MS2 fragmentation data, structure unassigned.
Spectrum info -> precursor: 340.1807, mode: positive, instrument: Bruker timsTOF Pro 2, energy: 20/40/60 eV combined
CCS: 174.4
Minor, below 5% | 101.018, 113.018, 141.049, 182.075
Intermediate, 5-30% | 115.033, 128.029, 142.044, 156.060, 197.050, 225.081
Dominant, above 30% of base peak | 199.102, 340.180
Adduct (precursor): [M+H]+. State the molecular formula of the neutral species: C15H25N5O2S. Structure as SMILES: CCOC1CC(NC(=O)N2CCCN(c3nc(C)ns3)CC2)C1.
